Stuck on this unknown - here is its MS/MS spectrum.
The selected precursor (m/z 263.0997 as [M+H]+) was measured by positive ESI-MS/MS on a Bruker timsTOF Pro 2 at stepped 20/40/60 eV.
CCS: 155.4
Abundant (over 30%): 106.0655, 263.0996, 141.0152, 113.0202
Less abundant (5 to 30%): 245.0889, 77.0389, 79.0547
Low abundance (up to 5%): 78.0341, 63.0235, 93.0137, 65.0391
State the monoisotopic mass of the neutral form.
262.0918
Fragment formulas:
245.0889 C14H11F2N2+; 141.0152 C7H3F2O+; 113.0202 C6H3F2+; 106.0655 C7H8N+; 77.0389 C6H5+
Calculated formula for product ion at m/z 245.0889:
C14H11F2N2+
Characteristic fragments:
77.0389 = phenyl
What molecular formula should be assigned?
C14H12F2N2O
IHD?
9
What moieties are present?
amide; benzene ring; pyridine; aryl fluoride
Assigned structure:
Cc1cccnc1CNC(=O)c1cccc(F)c1F
